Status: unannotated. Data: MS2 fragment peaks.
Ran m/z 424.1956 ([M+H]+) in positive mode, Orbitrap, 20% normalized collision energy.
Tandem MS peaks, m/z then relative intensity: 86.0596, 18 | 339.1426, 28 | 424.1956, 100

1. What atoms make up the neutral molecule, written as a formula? C20H24F3N5O2
2. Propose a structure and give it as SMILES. CC(C)n1nc(-c2cnc(N)c(OC(F)(F)F)c2)cc1C1C2CN(C3COC3)CC21
3. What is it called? DLK-IN-1
